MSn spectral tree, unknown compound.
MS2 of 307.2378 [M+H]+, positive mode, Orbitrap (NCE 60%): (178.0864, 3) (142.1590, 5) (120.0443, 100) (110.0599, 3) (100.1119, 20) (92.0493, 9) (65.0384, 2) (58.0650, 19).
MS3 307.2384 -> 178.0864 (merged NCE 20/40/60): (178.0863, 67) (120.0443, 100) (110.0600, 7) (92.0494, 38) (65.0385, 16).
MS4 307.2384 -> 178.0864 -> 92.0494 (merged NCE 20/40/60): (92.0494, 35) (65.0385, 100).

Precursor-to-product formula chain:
C18H31N2O2+ -(C8H19N)-> C10H12NO2+ -(C4H6O2)-> C6H6N+
1. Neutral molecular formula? C18H30N2O2
2. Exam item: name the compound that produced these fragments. butacaine
3. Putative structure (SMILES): CCCCN(CCCC)CCCOC(=O)c1ccc(N)cc1
